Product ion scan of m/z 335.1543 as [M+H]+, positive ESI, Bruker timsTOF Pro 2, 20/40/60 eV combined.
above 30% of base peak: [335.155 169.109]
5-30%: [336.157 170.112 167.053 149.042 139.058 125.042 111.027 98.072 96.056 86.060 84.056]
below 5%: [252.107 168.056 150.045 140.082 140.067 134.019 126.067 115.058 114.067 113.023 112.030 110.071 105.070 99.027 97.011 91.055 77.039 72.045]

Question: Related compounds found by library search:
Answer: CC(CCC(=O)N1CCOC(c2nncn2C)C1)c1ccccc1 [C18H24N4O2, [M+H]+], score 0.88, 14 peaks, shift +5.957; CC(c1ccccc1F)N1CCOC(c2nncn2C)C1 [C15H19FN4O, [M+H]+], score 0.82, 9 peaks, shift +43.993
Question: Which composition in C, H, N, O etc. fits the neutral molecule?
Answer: C16H22N4O2S
Question: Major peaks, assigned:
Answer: 169.109 C7H13N4O+; 167.053 C9H11OS+; 111.027 C6H7S+; 86.060 C4H8NO+; 84.056 C3H6N3+
Question: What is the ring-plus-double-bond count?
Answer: 8
Question: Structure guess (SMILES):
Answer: Cc1ccc(CCCC(=O)N2CCOC(c3nncn3C)C2)s1
